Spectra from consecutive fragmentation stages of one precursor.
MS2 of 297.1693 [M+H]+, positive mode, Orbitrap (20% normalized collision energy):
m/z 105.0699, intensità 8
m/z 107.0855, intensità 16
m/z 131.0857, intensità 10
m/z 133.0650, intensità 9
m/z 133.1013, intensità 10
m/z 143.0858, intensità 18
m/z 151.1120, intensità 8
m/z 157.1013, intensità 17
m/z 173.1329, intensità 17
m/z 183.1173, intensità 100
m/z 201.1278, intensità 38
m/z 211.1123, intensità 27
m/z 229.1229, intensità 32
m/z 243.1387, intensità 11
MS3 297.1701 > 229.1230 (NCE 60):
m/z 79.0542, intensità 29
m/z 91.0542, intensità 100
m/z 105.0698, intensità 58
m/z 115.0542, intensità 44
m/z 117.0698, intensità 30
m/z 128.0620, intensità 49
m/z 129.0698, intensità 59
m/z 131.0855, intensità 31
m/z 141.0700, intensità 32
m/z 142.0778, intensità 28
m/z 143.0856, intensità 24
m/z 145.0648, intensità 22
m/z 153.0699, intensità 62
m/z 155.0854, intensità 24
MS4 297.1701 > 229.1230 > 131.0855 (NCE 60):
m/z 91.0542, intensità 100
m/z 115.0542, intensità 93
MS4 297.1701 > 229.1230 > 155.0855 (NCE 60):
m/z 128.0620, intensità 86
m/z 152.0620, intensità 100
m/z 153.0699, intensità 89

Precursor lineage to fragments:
C16H25O5+ -(CH8O3)-> C15H17O2+ -(C5H6O2)-> C10H11+
C16H25O5+ -(CH8O3)-> C15H17O2+ -(C3H6O2)-> C12H11+
FORMULA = C16H24O5
CLASS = Sesquiterpenoids
NP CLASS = Terpenoids; Sesquiterpenoids
SMILES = C=CC1(C)CC(O)C(C(=C)C(=O)OC)C(O)C1C(=C)CO
NAME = METHYL 2-[4-ETHENYL-2,6-DIHYDROXY-3-(3-HYDROXYPROP-1-EN-2-YL)-4-METHYLCYCLOHEXYL]PROP-2-ENOATE
REPORTED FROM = Centaurea aspera
